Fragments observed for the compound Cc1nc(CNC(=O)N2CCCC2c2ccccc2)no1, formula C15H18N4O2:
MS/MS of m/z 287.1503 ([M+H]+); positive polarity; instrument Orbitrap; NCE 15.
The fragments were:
strong (>30%): 114.0661 [C4H8N3O+] 174.0913 [C11H12NO+] 287.1504 [C15H19N4O2+]
medium (5-30%): 105.0335 131.0855 [C10H11+] 192.1020
weak (<5%): 117.1022 146.0963 [C10H12N+]
